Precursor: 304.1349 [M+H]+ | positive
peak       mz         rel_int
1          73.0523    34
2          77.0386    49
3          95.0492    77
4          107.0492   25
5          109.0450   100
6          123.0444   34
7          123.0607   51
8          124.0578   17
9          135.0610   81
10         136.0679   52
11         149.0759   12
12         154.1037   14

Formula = C17H18FNO3
Precursor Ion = C17H19FNO3+
Fragments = 136.0679 C9H9F+; 135.0610 C9H8F+; 123.0607 C8H8F+; 123.0444 C7H7O2+; 109.0450 C7H6F+; 95.0492 C6H7O+; 77.0386 C6H5+; 73.0523 C3H7NO+
Diagnostic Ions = 109.0450 = fluorobenzyl, 77.0386 = phenyl
Smiles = c1cc(F)cc(CCCNC(=O)COc2ccccc2O)c1
Instrument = Bruker timsTOF Pro 2
Collision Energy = 40 eV
Ccs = 166.3
